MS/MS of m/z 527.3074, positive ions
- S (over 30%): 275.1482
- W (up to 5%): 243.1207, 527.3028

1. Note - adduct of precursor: [2M+Na]+
2. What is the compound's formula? C12H20N4O2
3. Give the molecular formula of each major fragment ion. 275.1482 C12H20N4NaO2+
4. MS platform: Bruker timsTOF Pro 2
5. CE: stepped 20/40/60 eV
6. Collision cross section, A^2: 242.8
